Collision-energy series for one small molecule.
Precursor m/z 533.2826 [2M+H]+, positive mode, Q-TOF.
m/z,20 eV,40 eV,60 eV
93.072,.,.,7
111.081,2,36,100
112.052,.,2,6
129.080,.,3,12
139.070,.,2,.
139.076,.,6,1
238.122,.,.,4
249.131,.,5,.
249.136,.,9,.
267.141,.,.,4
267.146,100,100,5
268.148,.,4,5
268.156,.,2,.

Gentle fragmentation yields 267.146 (C12H19N4O3+) as the main ion, while stronger fragmentation makes 111.081 (C7H11O+) the main ion.
Q: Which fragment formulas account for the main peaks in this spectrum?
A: 267.146 C12H19N4O3+, 111.081 C7H11O+
Q: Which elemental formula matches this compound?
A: C12H18N4O3
Q: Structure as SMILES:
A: CC1(C(=O)NCCc2n[nH]c(=O)[nH]2)CC2CCC1O2
